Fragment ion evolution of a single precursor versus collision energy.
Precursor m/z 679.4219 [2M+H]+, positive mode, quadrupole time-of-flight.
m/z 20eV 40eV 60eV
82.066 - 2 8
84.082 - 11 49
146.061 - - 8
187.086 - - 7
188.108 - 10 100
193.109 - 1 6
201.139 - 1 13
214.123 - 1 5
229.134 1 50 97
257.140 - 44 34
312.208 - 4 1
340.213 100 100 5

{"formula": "C19H25N5O", "smiles": "Cc1c(C(=O)N2CC(C)Cc3ccccc32)nnn1C1CCNCC1"}
